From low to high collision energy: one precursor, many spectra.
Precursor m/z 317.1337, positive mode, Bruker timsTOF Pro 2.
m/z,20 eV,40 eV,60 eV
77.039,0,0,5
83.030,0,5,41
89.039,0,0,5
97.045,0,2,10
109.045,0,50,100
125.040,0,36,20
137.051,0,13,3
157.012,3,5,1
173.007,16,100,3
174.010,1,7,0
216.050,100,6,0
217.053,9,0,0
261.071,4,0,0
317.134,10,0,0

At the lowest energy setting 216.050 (C9H11FNO2S+) is the base peak; at the highest, 109.045 (C7H6F+) is.
- Ion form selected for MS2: [M+H]+
- Major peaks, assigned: 216.050 C9H11FNO2S+; 173.007 C7H6FO2S+; 109.045 C7H6F+
- Assigned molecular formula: C14H21FN2O3S
- Canonical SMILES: CCC(C)NC(=O)C(C)NS(=O)(=O)c1ccc(C)cc1F
